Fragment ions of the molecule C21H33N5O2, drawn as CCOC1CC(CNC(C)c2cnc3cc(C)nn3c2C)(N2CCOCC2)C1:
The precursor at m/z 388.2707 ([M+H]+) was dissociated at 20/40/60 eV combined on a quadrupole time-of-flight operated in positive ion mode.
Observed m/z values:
large (>30%): [174.1032 [C10H12N3+]]
medium (5-30%): [133.0765 147.0921 [C9H11N2+]]
small (<5%): [92.0498 [C6H6N+] 106.0655 [C7H8N+] 215.1760 [C11H23N2O2+] 388.2711 [C21H34N5O2+]]
CCS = 197.4
